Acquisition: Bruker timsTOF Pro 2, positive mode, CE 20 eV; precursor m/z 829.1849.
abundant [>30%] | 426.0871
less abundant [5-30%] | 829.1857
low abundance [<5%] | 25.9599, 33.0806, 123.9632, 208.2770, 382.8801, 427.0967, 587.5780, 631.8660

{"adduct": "[2M+Na]+", "formula": "C19H19Cl2N5O"}
